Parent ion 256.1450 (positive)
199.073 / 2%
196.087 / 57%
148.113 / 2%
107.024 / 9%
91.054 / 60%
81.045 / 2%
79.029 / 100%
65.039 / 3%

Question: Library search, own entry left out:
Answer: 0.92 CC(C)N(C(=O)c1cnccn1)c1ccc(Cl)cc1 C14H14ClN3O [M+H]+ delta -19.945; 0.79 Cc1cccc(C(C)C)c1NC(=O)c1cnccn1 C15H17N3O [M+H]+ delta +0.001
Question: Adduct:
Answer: [M+H]+
Question: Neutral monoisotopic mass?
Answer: 255.1372
Question: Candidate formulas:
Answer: C7H19ClFN7 (+1.1 ppm), C15H17N3O (+2.2 ppm), C10H17F4N3 (+7.3 ppm), C10H23FNO3P (-8.8 ppm), C11H23ClFNO2 (-9.5 ppm); 11 CHNOPSFCl formulas within 10 ppm
Question: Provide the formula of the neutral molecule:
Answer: C15H17N3O
Question: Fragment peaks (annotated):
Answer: 196.087 C12H10N3+; 107.024 C5H3N2O+; 91.054 C7H7+; 79.029 C4H3N2+
Question: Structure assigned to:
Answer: N-(2-methylphenyl)-N-(propan-2-yl)pyrazine-2-carboxamide
Question: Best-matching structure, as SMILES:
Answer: Cc1ccccc1N(C(=O)c1cnccn1)C(C)C
Question: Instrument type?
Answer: Bruker timsTOF Pro 2
Question: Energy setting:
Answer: 40 eV
Question: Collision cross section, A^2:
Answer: 155.5
